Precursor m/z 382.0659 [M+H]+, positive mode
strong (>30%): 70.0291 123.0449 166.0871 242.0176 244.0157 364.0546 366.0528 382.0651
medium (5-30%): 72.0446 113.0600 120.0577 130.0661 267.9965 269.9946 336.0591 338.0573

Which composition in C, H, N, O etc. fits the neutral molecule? C17H20BrNO4. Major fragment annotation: 364.0546 C17H19BrNO3+; 166.0871 C9H12NO2+; 123.0449 C7H7O2+. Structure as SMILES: O=C(O)CC1(CC(=O)N2CCOC(c3ccc(Br)cc3)C2)CC1. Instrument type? Bruker timsTOF Pro 2. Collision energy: 20/40/60 eV combined. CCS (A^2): 183.2.
